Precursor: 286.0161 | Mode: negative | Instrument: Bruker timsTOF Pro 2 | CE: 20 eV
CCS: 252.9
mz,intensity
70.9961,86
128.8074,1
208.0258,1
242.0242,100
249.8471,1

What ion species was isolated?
[M-H]-
Formula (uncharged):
C12H8F3NO2S
Label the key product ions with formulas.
242.0242 C11H7F3NS-
What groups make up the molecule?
carboxylic acid; benzene ring; thiazole; trifluoromethyl
What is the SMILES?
OC(=O)c1sc(-c2ccc(C(F)(F)F)cc2)nc1C
